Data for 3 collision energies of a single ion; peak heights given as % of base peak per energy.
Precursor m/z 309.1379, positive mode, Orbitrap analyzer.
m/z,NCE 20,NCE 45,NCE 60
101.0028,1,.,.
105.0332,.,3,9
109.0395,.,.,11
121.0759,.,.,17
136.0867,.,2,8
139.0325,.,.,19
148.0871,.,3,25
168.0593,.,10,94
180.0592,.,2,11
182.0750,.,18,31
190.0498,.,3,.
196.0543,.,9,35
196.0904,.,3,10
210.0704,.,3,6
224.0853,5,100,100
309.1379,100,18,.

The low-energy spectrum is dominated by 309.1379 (C14H21N4O2S+), the high-energy spectrum by 224.0853 (C10H14N3OS+).
- What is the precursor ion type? [M+H]+
- Fragmentation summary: 224.0853 C10H14N3OS+; 196.0904 C9H14N3S+; 196.0543 C8H10N3OS+; 182.0750 C8H12N3S+; 180.0592 C8H10N3S+; 168.0593 C7H10N3S+; 148.0871 C8H10N3+; 139.0325 C6H7N2S+
- Elemental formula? C14H20N4O2S
- Putative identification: N-cyclopropyl-4-[6-methyl-2-(methylsulfanyl)pyrimidin-4-yl]morpholine-2-carboxamide
- SMILES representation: CSc1nc(C)cc(N2CCOC(C(=O)NC3CC3)C2)n1
